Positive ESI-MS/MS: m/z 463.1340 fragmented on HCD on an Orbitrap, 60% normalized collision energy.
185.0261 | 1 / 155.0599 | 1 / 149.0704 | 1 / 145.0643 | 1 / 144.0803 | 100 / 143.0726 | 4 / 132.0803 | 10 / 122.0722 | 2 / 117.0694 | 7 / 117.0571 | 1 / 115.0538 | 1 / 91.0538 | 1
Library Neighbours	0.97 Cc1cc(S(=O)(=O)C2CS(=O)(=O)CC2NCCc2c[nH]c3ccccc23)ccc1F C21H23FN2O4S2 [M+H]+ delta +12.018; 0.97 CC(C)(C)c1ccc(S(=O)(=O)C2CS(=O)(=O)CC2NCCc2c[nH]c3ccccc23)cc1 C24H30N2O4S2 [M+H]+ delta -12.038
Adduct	[M+H]+
Neutral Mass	462.1283
Formula	C22H26N2O5S2
Fragments	144.0803 C10H10N+; 143.0726 C10H9N+; 132.0803 C9H10N+
Smiles	c1cc(S(=O)(=O)C2CS(=O)(=O)CC2NCCc2c[nH]c3ccccc23)cc(C)c1OC
